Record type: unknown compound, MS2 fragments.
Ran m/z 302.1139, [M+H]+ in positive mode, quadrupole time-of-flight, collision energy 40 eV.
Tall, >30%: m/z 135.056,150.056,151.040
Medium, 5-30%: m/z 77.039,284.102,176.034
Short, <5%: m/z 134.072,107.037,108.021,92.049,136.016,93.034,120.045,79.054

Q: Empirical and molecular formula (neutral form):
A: C15H15N3O4
Q: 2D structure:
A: COc1cc(NC(=O)c2cc(C3CC3)[nH]n2)ccc1C(=O)O
